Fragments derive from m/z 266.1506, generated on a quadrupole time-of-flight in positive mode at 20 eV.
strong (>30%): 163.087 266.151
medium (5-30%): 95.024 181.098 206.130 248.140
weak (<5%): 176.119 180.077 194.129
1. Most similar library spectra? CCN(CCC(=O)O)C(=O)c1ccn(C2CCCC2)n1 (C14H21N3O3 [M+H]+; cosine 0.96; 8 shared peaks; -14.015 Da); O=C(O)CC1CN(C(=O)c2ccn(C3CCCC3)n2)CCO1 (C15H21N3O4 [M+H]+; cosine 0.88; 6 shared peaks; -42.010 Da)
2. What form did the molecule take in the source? [M+H]+
3. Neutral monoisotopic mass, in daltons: 265.1426
4. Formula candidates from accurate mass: C13H19N3O3 (+2.6 ppm), C12H24ClNO3 (-4.3 ppm), C7H20N7O2P (+6.5 ppm), C13H22ClF2N (+9.2 ppm); 10 CHNOPSFCl formulas within 10 ppm
5. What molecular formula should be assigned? C13H19N3O3
6. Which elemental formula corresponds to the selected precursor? C13H20N3O3+
7. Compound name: 3-[1-(1-cyclopentyl-1H-pyrazol-3-yl)-N-methylformamido]propanoic acid
8. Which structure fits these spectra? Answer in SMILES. CN(CCC(=O)O)C(=O)c1ccn(C2CCCC2)n1
